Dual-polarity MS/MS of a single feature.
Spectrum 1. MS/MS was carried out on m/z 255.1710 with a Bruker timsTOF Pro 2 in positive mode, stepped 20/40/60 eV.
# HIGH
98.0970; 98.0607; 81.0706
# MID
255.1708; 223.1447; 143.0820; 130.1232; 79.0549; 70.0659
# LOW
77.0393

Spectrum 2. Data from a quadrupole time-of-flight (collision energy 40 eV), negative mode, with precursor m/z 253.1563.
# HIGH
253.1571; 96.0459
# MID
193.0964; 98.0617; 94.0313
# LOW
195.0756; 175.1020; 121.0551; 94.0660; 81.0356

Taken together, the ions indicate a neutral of 254.1637 from 255.1710 as [M+H]+; 254.1636 from 253.1563 as [M-H]-.
Based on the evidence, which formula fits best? C13H22N2O3. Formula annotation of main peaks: from the [M-H]- precursor, 175.1020 C11H13NO-, 98.0617 C5H8NO-, 96.0459 C5H6NO-, 94.0660 C6H8N-, 94.0313 C5H4NO-. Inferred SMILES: C1(=O)CCCC(C(=O)NCC2(COC)CCC2)N1.
